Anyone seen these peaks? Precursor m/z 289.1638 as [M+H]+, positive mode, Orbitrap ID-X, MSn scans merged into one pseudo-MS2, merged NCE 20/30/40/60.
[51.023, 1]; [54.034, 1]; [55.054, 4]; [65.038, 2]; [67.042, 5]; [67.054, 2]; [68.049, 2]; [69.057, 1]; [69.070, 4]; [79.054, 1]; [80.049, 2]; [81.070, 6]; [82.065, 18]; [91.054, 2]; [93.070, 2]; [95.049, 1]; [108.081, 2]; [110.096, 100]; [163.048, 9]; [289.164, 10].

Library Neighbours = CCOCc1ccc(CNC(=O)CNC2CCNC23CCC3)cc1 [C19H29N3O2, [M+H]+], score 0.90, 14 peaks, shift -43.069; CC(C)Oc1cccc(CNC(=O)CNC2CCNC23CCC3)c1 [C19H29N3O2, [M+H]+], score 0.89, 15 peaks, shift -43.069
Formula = C13H19F3N4
Precursor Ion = C13H20F3N4+
Smiles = Cn1nc(C(F)(F)F)cc1CNC1CCNC12CCC2
